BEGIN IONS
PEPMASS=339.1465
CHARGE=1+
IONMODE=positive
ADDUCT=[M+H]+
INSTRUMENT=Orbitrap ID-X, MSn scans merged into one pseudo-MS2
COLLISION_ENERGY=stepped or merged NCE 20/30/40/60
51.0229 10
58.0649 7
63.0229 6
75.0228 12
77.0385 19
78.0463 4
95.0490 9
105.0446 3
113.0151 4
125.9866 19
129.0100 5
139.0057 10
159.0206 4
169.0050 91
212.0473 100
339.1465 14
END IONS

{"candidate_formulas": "C15H25ClF2N2S (-0.8 ppm), C17H23ClN2O3 (-1.5 ppm), C14H26O7S (-2.1 ppm), C11H23F4N2O3P (+2.9 ppm); 27 CHNOPSFCl formulas within 5 ppm", "formula": "C17H23ClN2O3", "diagnostic_ions": "77.0385 = phenyl", "groups": "amide, methoxy, tertiary amine, benzene ring, piperidine, aryl chloride", "smiles": "CCN1CCC2(CC1)OCCN2C(=O)c1ccc(OC)c(Cl)c1", "name": "4-(3-chloro-4-methoxybenzoyl)-8-ethyl-1-oxa-4,8-diazaspiro[4.5]decane"}
